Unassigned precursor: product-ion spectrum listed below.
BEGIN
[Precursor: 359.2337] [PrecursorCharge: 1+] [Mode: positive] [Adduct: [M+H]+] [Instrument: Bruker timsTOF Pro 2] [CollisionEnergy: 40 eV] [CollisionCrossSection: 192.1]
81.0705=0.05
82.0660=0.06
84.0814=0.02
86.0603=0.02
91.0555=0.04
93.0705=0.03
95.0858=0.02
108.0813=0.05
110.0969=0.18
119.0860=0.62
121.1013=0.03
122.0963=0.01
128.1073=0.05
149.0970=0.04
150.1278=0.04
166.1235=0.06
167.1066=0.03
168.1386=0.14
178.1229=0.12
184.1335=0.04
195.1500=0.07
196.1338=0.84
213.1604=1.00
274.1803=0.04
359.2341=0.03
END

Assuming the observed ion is [M+H]+, M is 359.2337 - 1.0073 = 358.2264 Da.
Formula: C21H30N2O3, +2.2 ppm, RDBE 8 (one of 29 candidates at 10 ppm).
With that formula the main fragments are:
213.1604 C11H21N2O2+, loss of C10H10O
196.1338 C11H18NO2+, loss of C10H13NO
195.1500 C11H19N2O+, loss of C10H12O2
178.1229 C11H16NO+, loss of C10H15NO2
168.1386 C10H18NO+, loss of C11H13NO2
166.1235 C10H16NO+, loss of C11H15NO2
119.0860 C9H11+, loss of C12H20N2O3
110.0969 C7H12N+, loss of C14H19NO3
82.0660 C5H8N+, loss of C16H23NO3
Which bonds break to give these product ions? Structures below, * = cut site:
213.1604 *N1CCC(CC2OCCC2C(N)=O)CC1
168.1386 *C1CCOC1CC1CCN(*)CC1
166.1235 *C1CCOC1CC1CCN(*)CC1
119.0860 *Cc1cc(C)cc(C)c1
Formula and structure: C21H30N2O3; Cc1cc(C)cc(CC(=O)N2CCC(CC3OCCC3C(N)=O)CC2)c1
